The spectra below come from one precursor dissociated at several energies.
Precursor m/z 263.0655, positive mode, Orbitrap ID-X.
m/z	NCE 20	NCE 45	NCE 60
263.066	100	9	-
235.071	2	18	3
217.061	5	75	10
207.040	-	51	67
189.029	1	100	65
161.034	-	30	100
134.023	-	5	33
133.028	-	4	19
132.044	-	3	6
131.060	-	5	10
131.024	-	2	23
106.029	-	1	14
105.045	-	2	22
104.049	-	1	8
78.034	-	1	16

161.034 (C8H5N2O2+) becomes the base peak at high energy, while 263.066 (C12H11N2O5+) holds that role at low energy.
What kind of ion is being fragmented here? [M+H]+. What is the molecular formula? C12H10N2O5. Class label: Benzodiazines. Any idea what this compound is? cinoxacin. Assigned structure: O1COc2cc3c(cc21)c(=O)c(C(=O)O)nn3CC.
